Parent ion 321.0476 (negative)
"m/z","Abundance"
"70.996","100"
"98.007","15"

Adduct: [M-H]-
Formula: C15H15ClN2O2S
Precursor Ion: C15H14ClN2O2S-
Fragments: 98.007 C4H4NS-
Smiles: Cc1ncsc1C(=O)NC1CCOC1c1ccc(Cl)cc1
Instrument: Bruker timsTOF Pro 2
Collision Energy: 60 eV
Ccs: 174.4
